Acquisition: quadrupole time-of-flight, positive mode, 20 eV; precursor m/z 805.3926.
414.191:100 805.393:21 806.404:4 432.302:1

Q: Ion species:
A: [2M+Na]+
Q: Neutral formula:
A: C22H25N5O2
Q: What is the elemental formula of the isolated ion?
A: C44H50N10NaO4+
